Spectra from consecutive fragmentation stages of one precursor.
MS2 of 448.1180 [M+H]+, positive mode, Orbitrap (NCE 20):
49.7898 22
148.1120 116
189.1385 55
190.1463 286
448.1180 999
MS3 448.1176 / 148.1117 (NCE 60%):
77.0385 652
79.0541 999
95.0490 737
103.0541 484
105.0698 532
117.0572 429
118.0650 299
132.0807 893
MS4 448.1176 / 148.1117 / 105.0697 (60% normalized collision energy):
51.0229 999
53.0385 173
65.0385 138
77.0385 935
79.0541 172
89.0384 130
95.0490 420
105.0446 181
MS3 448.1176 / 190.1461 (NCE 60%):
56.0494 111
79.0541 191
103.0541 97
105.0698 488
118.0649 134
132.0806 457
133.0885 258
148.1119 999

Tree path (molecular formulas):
C21H26N3O2S3+, minus C11H12N2O2S3 gives C10H14N+, minus C2H5N gives C8H9+
C21H26N3O2S3+, minus C9H8NO2S3 gives C12H18N2+
Formula: C21H25N3O2S3
Smiles: Cc1nc(-c2cc(S(=O)(=O)N3CCN(c4cccc(C)c4C)CC3)c(C)s2)cs1
Name: 1-(2,3-DIMETHYLPHENYL)-4-{[2-METHYL-5-(2-METHYL-1,3-THIAZOL-4-YL)THIOPHEN-3-YL]SULFONYL}PIPERAZINE
